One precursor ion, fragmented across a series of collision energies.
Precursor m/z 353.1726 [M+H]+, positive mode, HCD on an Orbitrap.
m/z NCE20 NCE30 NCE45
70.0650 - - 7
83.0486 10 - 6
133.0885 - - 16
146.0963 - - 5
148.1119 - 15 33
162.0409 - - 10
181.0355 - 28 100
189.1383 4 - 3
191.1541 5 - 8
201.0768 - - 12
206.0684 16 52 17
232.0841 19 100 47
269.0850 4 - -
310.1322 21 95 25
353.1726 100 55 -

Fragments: 310.1322 C16H16N5O2+, 232.0841 C10H10N5O2+, 206.0684 C8H8N5O2+, 162.0409 C6H4N5O+, 148.1119 C10H14N+, 133.0885 C9H11N+
Formula: C18H20N6O2
Smiles: Cc1cccc(N2CCN(C(=O)c3[nH]nc4c(=O)[nH]cnc34)CC2)c1C
